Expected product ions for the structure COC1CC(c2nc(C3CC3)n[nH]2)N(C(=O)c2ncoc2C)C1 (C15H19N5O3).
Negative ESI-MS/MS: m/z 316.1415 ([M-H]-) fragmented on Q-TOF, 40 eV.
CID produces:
above 30% of base peak: 82.0307 125.0356 148.0891 158.0720
5-30%: 146.0723 175.0985 201.0778 207.1243
below 5%: 70.0299 122.0718 134.0731 137.0399 149.1030 199.1010 233.1095
